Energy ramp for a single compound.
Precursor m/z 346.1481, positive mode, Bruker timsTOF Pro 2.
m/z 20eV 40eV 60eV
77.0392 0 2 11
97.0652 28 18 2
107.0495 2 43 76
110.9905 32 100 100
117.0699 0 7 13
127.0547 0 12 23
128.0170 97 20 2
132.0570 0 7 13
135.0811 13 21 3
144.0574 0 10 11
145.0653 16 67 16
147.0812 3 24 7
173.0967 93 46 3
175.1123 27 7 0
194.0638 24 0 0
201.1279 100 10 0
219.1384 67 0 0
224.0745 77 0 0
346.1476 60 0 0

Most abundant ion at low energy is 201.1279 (C14H17O+); at high energy it is 110.9905 (C5H3OS+).
1. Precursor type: [M+H]+
2. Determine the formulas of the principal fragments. 224.0745 C11H14NO2S+; 219.1384 C14H19O2+; 201.1279 C14H17O+; 194.0638 C10H12NOS+; 175.1123 C12H15O+; 173.0967 C12H13O+; 147.0812 C10H11O+; 145.0653 C10H9O+
3. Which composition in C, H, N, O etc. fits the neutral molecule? C19H23NO3S
4. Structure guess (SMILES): c1(C(=O)NCC2(c3ccc(OCC)cc3)CCOCC2)cccs1
